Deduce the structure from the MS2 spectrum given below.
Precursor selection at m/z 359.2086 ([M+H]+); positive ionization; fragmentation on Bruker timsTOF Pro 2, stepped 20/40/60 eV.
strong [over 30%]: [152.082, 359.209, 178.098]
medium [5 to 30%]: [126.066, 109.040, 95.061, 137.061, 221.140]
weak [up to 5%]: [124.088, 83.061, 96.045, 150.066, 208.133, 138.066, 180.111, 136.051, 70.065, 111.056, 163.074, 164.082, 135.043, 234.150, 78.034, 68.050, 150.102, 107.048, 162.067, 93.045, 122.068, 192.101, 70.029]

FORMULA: C19H26N4O3
SMILES: CCOc1ccccc1OCCN1CCN(c2nccc(OC)n2)CC1
